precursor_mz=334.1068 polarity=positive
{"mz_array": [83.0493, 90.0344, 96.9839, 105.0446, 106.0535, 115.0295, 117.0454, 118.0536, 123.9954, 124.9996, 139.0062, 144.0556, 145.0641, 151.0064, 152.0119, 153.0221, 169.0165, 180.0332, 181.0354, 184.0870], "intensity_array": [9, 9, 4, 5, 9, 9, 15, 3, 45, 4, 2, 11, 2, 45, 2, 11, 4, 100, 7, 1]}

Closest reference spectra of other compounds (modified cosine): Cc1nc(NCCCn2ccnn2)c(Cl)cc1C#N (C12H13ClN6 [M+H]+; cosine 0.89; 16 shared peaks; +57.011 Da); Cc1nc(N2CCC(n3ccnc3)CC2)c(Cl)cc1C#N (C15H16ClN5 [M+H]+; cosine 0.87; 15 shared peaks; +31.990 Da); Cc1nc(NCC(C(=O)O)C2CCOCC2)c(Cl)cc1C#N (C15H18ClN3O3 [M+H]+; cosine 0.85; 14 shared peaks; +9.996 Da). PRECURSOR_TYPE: [M+H]+. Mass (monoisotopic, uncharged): 333.0993. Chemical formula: C15H16ClN5O2. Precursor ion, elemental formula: C15H17ClN5O2+. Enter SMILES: c1(C2OCCC2CNc2nc(C)c(C#N)cc2Cl)nc(C)no1. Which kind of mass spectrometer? Bruker timsTOF Pro 2. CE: 60 eV. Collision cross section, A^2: 172.0.
